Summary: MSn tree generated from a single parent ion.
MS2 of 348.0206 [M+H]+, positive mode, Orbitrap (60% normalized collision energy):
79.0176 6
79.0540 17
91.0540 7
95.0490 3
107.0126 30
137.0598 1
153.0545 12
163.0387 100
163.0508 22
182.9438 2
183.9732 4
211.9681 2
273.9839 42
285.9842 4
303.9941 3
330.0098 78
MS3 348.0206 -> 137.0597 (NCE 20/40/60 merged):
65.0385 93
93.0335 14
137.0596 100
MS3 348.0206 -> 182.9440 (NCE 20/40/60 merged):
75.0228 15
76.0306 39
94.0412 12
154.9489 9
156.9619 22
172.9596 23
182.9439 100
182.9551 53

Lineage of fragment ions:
C15H11ClN3O3S+ -(C7H2ClN3OS)-> C8H9O2+
FORMULA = C15H10ClN3O3S
SMILES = c1cc2c(cc1C(=O)Nc1c(Cl)ccc3nsnc13)OCCO2
